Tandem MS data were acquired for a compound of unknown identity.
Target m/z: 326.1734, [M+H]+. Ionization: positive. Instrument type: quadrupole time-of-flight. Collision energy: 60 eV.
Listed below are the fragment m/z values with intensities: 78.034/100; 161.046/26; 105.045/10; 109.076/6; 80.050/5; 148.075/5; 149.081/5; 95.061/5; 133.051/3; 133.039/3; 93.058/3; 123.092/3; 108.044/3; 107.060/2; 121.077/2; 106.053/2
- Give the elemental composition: C16H19N7O
- Compound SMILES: Cn1nccc1C1CCN(C(=O)c2ccnc3c2nnn3C)CC1
